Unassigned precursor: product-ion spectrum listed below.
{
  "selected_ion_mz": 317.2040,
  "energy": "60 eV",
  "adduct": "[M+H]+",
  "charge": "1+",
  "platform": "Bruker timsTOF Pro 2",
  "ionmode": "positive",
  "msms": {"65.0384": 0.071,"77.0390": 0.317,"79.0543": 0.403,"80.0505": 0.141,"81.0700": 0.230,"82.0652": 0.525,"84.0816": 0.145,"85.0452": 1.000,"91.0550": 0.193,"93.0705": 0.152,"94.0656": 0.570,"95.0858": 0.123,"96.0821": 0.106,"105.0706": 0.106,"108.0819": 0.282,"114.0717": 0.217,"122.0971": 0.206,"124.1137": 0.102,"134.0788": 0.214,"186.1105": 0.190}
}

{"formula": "C16H26F2N2O2", "smiles": "NC(=O)C1CCOC1CC1CCN(CC2CC(F)(F)C2)CC1"}
